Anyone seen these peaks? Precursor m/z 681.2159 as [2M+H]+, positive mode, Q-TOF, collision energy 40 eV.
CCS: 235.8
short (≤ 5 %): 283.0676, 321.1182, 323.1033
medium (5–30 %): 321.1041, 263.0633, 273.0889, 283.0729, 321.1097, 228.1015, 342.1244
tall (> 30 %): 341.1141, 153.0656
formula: C16H15F3N2O3
fragments: 321.1041 C16H15F2N2O3+, 153.0656 C7H9N2O2+
groups: amide; benzene ring; morpholine; trifluoromethyl
name: 5-methyl-4-(1,2-oxazole-3-carbonyl)-2-[3-(trifluoromethyl)phenyl]morpholine
smiles: CC1COC(c2cccc(C(F)(F)F)c2)CN1C(=O)c1ccon1
